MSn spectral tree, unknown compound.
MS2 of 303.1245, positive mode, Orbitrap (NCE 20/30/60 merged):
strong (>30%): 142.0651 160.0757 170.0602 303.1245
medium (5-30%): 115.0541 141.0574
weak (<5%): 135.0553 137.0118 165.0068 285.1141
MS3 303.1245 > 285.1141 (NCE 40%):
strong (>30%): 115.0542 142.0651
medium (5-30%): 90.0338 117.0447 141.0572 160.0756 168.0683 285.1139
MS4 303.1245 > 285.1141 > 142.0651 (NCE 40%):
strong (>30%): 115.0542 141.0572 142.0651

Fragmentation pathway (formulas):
C18H15N4O+ -(H2O)-> C18H13N4+ -(C8H5N3)-> C10H8N+
- Anyone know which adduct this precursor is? [M+H]+
- Suggest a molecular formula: C18H14N4O
- Best-matching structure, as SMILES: O=C(Nc1nc2ccccc2[nH]1)c1cccc(-n2cccc2)c1
- Name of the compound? MKI-1
